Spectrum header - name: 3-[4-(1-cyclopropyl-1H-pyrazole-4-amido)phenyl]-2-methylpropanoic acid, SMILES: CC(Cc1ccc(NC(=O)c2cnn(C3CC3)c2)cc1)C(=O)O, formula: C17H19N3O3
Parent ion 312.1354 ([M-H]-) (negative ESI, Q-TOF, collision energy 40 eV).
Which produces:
{228.1141 (523) | 204.0665 (825) | 200.0828 (286) | 186.0673 (1000) | 160.0770 (359) | 134.0981 (793) | 107.0616 (647) | 67.0307 (318)}
